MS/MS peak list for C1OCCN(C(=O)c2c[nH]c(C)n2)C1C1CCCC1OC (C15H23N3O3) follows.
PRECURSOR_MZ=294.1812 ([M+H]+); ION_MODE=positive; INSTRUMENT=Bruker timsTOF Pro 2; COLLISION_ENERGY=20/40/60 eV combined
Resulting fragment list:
**+++ (> 30 %)** 109.0402 [C5H5N2O+] / 152.0826 [C7H10N3O+] / 194.0931 [C9H12N3O2+]
**++ (5–30 %)** 81.0449 [C4H5N2+] / 86.0603 [C4H8NO+] / 108.0561 [C5H6N3+] / 154.1232 [C9H16NO+] / 262.1557 [C14H20N3O2+] / 294.1822 [C15H24N3O3+]
**+ (≤ 5 %)** 170.0933 [C7H12N3O2+]
Collision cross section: 168.2
